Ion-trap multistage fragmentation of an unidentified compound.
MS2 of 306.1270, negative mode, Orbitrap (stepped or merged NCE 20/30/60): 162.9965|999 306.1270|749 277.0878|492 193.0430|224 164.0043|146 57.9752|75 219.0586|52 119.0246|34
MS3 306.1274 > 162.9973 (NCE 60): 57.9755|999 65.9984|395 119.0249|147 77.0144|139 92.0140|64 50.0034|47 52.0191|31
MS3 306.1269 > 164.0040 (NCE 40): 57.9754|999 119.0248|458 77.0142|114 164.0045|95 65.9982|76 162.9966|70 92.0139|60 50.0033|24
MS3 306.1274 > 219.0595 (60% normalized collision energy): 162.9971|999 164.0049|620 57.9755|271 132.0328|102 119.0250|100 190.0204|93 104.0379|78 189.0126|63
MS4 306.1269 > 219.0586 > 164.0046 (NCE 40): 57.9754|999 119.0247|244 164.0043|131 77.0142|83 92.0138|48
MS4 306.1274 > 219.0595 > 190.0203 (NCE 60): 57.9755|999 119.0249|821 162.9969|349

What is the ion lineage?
C15H20N3O2S- -(C8H17NO)-> C7H3N2OS-
C15H20N3O2S- -(C8H16NO)-> C7H4N2OS-
C15H20N3O2S- -(C4H9NO)-> C11H11N2OS- -(C4H7)-> C7H4N2OS-
C15H20N3O2S- -(C4H9NO)-> C11H11N2OS- -(C2H5)-> C9H6N2OS-
ADDUCT	[M-H]-
FORMULA	C15H21N3O2S
CLASS	Organoheterocyclic compounds > Benzimidazoles
NAME	Fabomotizole
SMILES	CCOc1ccc2nc(SCCN3CCOCC3)[nH]c2c1
